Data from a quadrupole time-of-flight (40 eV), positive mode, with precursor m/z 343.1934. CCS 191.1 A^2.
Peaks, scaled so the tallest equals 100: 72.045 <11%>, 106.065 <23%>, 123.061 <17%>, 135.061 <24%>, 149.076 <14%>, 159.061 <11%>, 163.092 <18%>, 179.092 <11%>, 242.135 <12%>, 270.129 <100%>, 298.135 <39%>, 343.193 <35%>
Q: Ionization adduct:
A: [M+H]+
Q: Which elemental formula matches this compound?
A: C19H23FN4O
Q: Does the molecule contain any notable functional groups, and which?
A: amide; aniline nitrogen; benzene ring; piperidine; aryl fluoride
Q: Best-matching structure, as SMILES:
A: Cc1cc(F)ccc1C1CCN(c2ccc(C(=O)N(C)C)nn2)CC1
